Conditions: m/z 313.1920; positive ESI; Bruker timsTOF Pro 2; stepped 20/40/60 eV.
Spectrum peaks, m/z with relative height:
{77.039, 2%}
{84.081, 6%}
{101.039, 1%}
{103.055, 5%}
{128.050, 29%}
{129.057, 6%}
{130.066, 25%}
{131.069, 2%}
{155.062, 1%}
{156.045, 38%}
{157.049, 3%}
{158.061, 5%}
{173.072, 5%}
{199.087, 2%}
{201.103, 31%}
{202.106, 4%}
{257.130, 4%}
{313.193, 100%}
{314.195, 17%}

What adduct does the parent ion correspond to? [M+H]+. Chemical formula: C19H24N2O2. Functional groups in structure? amide, benzene ring, pyridine. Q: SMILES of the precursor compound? CCN(C(=O)c1cncc2ccccc12)C1CCOC(C)(C)C1. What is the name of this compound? N-(2,2-dimethyloxan-4-yl)-N-ethylisoquinoline-4-carboxamide.
